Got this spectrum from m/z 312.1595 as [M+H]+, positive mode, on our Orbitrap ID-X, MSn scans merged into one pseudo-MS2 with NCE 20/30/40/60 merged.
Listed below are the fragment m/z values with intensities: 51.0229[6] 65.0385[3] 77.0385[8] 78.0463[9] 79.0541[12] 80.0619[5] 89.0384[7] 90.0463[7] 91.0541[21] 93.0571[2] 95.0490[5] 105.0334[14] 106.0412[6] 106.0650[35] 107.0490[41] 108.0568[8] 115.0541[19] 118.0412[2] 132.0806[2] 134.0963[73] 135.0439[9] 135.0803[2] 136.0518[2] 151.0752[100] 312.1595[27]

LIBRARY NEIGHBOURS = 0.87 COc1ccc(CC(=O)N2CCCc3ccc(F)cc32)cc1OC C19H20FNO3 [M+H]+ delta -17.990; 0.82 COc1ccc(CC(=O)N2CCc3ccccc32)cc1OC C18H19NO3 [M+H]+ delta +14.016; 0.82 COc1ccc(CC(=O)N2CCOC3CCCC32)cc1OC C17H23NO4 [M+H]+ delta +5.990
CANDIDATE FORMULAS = C19H21NO3 (+0.3 ppm), C11H23ClFN5O2 (-0.7 ppm), C12H21N7OS (-1.9 ppm), C11H25N3O5S (+2.4 ppm); 15 CHNOPSFCl formulas within 5 ppm
FORMULA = C19H21NO3
FRAGMENTS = 151.0752 C9H11O2+, 134.0963 C9H12N+, 115.0541 C9H7+, 107.0490 C7H7O+, 106.0650 C7H8N+, 105.0334 C7H5O+, 91.0541 C7H7+, 79.0541 C6H7+
SMILES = c1c(CC(=O)Nc2ccc3c(c2)CCC3)ccc(OC)c1OC
